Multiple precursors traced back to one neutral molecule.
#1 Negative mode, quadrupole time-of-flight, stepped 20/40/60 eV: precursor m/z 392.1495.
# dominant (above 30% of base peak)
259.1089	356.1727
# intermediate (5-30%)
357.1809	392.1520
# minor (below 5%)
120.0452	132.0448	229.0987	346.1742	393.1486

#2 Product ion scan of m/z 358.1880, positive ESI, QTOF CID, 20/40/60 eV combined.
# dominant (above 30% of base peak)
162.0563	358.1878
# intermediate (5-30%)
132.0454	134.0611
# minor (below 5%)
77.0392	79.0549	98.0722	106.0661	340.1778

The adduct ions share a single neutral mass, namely 357.1801 from 392.1495 as [M+Cl]-; 357.1807 from 358.1880 as [M+H]+.
From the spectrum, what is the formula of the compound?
C18H23N5O3
What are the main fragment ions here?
from the [M+H]+ precursor, 162.0563 C9H8NO2+, 134.0611 C8H8NO+, 132.0454 C8H6NO+, 106.0661 C7H8N+
Give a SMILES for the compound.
Cn1cnnc1CC1(O)CCCN(Cc2ccc3c(c2)NC(=O)CO3)C1
